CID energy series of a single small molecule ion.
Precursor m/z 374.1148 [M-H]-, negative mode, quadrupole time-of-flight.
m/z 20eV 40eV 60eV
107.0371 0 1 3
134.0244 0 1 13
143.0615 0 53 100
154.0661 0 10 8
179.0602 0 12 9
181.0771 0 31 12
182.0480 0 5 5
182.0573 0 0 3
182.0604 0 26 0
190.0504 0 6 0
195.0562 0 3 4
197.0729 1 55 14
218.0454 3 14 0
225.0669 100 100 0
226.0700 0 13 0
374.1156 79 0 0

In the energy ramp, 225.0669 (C13H9N2O2-) starts as the base peak and 143.0615 (C9H7N2-) ends as it.
- Write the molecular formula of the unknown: C21H17N3O4
- Tentative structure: O=C(Nc1cccc2cnccc12)C1CC(=O)N(c2ccc3c(c2)OCO3)C1
